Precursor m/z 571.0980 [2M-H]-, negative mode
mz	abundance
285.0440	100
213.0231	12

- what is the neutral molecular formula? C12H14O6S
- Determine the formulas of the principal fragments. 285.0440 C12H13O6S-, 213.0231 C9H9O4S-
- So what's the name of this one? 3-(3,4-dihydro-2H-1,5-benzodioxepine-7-sulfonyl)propanoic acid
- Candidate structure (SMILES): O=C(O)CCS(=O)(=O)c1ccc2c(c1)OCCCO2
- MS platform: Bruker timsTOF Pro 2
- Which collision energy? 20 eV
- Collision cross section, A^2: 213.0
